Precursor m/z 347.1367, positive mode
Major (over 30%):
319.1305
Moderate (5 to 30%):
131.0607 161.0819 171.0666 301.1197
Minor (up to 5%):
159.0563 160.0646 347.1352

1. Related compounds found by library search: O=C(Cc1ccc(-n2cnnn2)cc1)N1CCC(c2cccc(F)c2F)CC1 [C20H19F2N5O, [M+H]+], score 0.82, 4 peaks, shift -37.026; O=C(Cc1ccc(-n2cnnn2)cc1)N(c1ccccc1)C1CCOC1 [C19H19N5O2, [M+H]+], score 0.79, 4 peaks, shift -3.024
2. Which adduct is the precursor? [M+H]+
3. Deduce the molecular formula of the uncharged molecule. C17H14N8O
4. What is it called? N-[3-(pyridin-4-yl)-1H-pyrazol-5-yl]-2-[4-(1H-1,2,3,4-tetrazol-1-yl)phenyl]acetamide
5. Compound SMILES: O=C(Cc1ccc(-n2cnnn2)cc1)Nc1cc(-c2ccncc2)n[nH]1
6. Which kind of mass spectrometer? Bruker timsTOF Pro 2
7. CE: 20 eV
8. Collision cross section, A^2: 196.7
